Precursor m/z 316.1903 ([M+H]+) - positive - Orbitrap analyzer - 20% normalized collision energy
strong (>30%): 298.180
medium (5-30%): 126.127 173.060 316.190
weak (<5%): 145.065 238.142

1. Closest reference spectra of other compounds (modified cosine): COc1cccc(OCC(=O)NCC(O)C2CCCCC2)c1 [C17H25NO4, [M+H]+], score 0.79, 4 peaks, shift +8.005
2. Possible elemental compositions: C19H25NO3 (-1.3 ppm), C14H26ClN5O (+1.4 ppm), C13H26N5O2P (+1.9 ppm); 12 CHNOPSFCl formulas within 5 ppm
3. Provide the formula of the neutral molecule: C19H25NO3
4. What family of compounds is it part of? Phenylpropanoic acids
5. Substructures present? carboxylic acid; amide; benzene ring; pyrrolidine
6. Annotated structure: O=C(O)C(CC(=O)N1CC2CCCCC2C1)Cc1ccccc1
7. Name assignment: Mitiglinide
